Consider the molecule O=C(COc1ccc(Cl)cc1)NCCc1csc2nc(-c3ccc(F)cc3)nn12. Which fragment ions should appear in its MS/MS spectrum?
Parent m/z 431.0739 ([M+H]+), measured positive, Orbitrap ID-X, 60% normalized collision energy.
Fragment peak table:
MAJOR (30-100%): 246.0496,85.0101
MODERATE (5-30%): 261.0604,234.0495,233.0418,219.0388,125.0162,122.0394
MINOR (0-5%): 141.0353,110.0598,98.0052,67.0412
